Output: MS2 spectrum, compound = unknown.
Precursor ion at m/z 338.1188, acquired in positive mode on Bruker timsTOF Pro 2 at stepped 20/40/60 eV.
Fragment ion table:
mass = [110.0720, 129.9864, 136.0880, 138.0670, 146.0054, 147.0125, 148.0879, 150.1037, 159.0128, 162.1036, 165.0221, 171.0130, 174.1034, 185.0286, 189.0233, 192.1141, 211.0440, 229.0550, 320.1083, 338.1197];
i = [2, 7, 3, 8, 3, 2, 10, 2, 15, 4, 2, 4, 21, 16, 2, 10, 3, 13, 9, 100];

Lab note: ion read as [M+H]+, so M = 338.1188 - 1.0073 = 337.1115 Da.
Elemental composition C15H17ClFN5O (+2.8 ppm, RDBE 9), picked from 66 formulas within 10 ppm.
Fragment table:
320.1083 C15H16ClFN5+, loss of water (H2O)
229.0550 C10H11ClFN2O+, loss of C5H7N3
192.1141 C10H14N3O+, loss of C5H4ClFN2
185.0286 C8H7ClFN2+, loss of C7H11N3O
159.0128 C6H5ClFN2+, loss of C9H13N3O
138.0670 C6H8N3O+, loss of C9H10ClFN2
129.9864 C5H2ClFN+, loss of C10H16N4O
These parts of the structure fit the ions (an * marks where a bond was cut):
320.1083 *C(CCC(*)c1nc(C2CC2)n[nH]1)CNc1ncc(Cl)cc1F
229.0550 *C1CCC(CNc2ncc(Cl)cc2F)O1
192.1141 *CC1CCC(c2nc(C3CC3)n[nH]2)O1
185.0286 *CC(*)CNc1ncc(Cl)cc1F
Hence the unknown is Fc1cc(Cl)cnc1NCC1CCC(c2nc(C3CC3)n[nH]2)O1, corresponding to C15H17ClFN5O.
